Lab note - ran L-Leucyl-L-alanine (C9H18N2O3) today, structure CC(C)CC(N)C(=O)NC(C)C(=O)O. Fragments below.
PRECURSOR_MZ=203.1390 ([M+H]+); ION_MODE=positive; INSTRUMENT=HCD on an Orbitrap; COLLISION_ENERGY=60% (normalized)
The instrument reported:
strong (>30%): 44.0493 [C2H6N+] 86.0960 [C5H12N+]
medium (5-30%): 41.0384 [C3H5+] 43.0540 [C3H7+]
weak (<5%): 69.0695 [C5H9+]
